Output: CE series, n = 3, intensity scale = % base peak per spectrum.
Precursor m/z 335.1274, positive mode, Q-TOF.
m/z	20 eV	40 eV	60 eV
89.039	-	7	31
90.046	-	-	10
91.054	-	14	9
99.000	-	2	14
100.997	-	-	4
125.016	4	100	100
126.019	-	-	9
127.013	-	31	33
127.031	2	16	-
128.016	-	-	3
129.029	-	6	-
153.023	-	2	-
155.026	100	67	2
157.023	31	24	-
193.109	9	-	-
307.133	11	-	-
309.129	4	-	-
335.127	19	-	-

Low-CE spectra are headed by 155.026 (C8H8ClO+); high-CE spectra are headed by 125.016 (C7H6Cl+).
Ion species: [M+H]+. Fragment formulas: 307.133 C15H20ClN4O+; 155.026 C8H8ClO+; 127.031 C7H8Cl+; 125.016 C7H6Cl+; 99.000 C5H4Cl+; 91.054 C7H7+; 89.039 C7H5+. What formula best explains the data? C16H19ClN4O2. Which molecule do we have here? 4-[(2-chloro-6-methoxyphenyl)methyl]-1-(1-methyl-1H-pyrazol-4-yl)piperazin-2-one. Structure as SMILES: C1CN(Cc2c(Cl)cccc2OC)CC(=O)N1c1cnn(C)c1.
